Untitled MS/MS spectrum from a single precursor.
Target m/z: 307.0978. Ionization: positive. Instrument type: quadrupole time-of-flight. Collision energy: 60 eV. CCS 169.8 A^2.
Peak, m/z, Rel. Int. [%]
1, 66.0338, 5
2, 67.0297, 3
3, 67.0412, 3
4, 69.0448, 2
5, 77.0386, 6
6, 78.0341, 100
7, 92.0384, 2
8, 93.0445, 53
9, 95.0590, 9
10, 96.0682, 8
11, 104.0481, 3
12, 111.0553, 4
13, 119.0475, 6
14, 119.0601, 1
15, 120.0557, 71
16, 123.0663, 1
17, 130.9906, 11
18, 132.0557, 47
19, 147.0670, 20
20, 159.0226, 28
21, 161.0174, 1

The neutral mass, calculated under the [M+H]+ assumption, is 307.0978 - 1.0073 = 306.0905 Da.
10 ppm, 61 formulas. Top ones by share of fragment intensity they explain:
C12H14N6O2S +2.1 ppm, 100%
C9H12F2N6O4 +5.6 ppm, 100%
C11H18N2O6S +6.4 ppm, 100%
Fragment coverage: C12H14N6O2S equals C9H12F2N6O4. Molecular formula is C12H14N6O2S (+2.1 ppm, RDBE 9).
Key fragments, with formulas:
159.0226 C5H7N2O2S+, loss of C7H8N4
132.0557 C7H6N3+, loss of C5H9N3O2S
120.0557 C6H6N3+, loss of C6H9N3O2S
93.0445 C5H5N2+, loss of C7H10N4O2S
78.0341 C5H4N+, loss of C7H11N5O2S
Pieces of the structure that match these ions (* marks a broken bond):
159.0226 *S(=O)(=O)c1cnn(CC)c1
132.0557 *Cc1nnc2ccccn12
120.0557 *c1nnc2ccccn12
93.0445 *c1cnn(CC)c1
The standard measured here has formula C12H14N6O2S and structure c1c(S(=O)(=O)NCc2nnc3ccccn23)cnn1CC.
